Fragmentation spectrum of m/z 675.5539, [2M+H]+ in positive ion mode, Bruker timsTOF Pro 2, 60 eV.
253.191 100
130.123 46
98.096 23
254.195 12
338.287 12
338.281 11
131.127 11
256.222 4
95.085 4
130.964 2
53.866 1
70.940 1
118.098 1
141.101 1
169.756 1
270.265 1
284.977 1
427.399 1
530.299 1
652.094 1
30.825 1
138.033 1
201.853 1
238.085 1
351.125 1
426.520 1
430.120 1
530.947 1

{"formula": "C19H35N3O2", "fragments": "338.281 C19H36N3O2+; 253.191 C14H25N2O2+; 130.123 C7H16NO+; 98.096 C6H12N+; 95.085 C7H11+", "smiles": "O=C(NC1CCC(N2CCCCC2)CC1)NC1CCCCC1CO"}
